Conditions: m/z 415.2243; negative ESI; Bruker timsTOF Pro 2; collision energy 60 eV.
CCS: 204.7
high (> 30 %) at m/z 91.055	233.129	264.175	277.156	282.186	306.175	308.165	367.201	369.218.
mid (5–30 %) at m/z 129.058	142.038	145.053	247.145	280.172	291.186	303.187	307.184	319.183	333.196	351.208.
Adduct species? [M+HCOO]-
Suggest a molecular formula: C22H30N2O3
Candidate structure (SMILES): Cc1ccc(C(=O)NC(C(=O)NCCO)C23CC4CC(CC(C4)C2)C3)cc1
